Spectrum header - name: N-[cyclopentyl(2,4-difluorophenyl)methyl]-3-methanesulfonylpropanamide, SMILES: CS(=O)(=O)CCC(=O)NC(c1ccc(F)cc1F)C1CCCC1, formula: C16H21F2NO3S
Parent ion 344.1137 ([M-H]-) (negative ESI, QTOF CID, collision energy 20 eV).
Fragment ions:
63.964 3 O2S-
78.986 100 CH3O2S-
218.096 3
218.098 10 C13H13FNO-
344.115 24 C16H20F2NO3S-
